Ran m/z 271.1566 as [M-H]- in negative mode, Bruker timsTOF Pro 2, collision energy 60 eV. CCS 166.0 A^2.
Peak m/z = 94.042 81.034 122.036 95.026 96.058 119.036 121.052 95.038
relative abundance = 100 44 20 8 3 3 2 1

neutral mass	272.1637
precursor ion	C15H19N4O-
fragments	122.036 C5H4N3O-, 94.042 C4H4N3-, 81.034 C5H5O-
formula	C15H20N4O
rdbe	8
groups	amide, benzene ring
smiles	CCN(Cc1ccccc1C)C(=O)CCc1nnc[nH]1
